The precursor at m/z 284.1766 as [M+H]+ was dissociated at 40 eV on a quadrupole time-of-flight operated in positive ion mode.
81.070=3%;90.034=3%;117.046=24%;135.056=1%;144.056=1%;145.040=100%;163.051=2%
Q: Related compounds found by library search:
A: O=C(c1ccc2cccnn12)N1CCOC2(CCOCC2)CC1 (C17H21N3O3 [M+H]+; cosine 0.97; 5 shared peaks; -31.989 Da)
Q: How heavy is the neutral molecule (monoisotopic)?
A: 283.1685
Q: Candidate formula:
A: C17H21N3O
Q: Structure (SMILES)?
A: CC(C)C1N(C(=O)c2cccc3[nH]cnc23)CC12CCC2
